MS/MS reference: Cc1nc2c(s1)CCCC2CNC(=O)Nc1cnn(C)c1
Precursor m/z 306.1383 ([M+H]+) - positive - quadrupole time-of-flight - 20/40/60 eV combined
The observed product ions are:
209.0753 100 C10H13N2OS+
166.0696 66 C9H12NS+
183.0957 41 C9H15N2S+
125.0428 21 C7H9S+
91.0548 17
306.1390 13 C14H20N5OS+
97.0115 8 C5H5S+
154.0693 7 C8H12NS+
124.0513 4 C5H6N3O+
126.0403 4
81.0704 4
150.0381 3 C8H8NS+
164.0540 3 C9H10NS+
98.0716 3 C4H8N3+
108.0815 2
